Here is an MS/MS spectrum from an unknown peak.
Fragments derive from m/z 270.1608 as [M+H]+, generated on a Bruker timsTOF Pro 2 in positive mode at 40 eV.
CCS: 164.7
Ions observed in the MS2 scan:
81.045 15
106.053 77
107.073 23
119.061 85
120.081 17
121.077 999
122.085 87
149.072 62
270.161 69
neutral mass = 269.1528
precursor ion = C16H20N3O+
fragments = 149.072 C8H9N2O+; 122.085 C7H10N2+; 121.077 C7H9N2+; 119.061 C7H7N2+; 106.053 C6H6N2+
formula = C16H19N3O
rdbe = 9
groups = amide; benzene ring; imidazole
smiles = Cc1ccc(N(C)C(=O)C2CCn3ccnc3C2)cc1
